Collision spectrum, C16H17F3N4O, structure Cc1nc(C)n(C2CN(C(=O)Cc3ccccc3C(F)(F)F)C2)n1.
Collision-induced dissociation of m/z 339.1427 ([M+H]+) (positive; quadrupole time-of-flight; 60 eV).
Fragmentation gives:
peak_mz <- c(159.0424, 98.0718, 109.0453, 124.0874, 139.0365, 119.0292)
i <- c(100, 38, 30, 5, 5, 4)
ann <- c("C8H6F3+", "C4H8N3+", "C7H6F+", "C6H10N3+", NA, "C8H4F+")
